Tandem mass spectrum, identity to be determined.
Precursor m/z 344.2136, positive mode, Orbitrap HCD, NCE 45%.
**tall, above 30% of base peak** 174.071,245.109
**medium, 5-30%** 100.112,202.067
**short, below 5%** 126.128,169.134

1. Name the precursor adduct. [M+H]+
2. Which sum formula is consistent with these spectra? C20H26FN3O
3. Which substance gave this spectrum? 2-[1-(4-FLUOROPHENYL)-1H-PYRROL-2-YL]-N-[2-(2-METHYLPIPERIDIN-1-YL)ETHYL]ACETAMIDE
4. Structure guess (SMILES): CC1CCCCN1CCNC(=O)Cc1cccn1-c1ccc(F)cc1
